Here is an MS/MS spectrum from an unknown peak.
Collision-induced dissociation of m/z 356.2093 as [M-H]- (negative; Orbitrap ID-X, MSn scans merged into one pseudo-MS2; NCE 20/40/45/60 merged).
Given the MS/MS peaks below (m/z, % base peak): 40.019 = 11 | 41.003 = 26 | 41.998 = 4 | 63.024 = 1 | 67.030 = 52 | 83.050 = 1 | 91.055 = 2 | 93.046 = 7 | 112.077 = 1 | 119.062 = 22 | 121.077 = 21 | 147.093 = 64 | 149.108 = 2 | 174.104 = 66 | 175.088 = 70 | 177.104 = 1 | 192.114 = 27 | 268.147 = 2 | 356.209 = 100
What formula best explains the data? C19H27N5O2. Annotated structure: O=C(CCc1n[nH]c2c1CCCC2)NC1CC(Cn2cccn2)CC1O.
